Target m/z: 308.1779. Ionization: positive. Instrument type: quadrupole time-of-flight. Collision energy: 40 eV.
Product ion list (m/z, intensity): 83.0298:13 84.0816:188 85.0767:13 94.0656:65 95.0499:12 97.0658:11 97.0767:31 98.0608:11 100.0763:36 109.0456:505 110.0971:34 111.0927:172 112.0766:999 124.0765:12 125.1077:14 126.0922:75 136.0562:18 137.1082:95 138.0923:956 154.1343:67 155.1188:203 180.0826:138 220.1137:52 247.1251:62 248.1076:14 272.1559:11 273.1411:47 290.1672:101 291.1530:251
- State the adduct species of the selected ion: [M+H]+
- Top-ranked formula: C16H22FN3O2
- Which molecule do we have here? N-(2-aminoethyl)-1-[2-(3-fluorophenyl)acetyl]piperidine-3-carboxamide
- Top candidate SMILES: NCCNC(=O)C1CCCN(C(=O)Cc2cccc(F)c2)C1
